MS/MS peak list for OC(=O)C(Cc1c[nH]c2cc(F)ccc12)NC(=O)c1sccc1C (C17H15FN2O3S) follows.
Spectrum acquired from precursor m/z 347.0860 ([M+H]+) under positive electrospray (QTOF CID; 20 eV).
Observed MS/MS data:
125.006 999
177.083 211
206.062 25
301.081 61
